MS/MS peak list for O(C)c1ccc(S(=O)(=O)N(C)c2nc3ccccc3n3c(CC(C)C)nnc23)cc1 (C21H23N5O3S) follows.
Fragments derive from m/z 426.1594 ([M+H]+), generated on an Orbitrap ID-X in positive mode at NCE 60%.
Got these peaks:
- m (5 to 30%): 77.0382 / 79.0538 / 92.0252 / 105.0442 / 145.0630 / 171.0107 / 171.0662 / 173.0819 / 227.1291 / 240.1244 / 254.1401
- s (over 30%): 95.0487 / 123.0436 / 125.0592 / 135.0548 / 213.1008
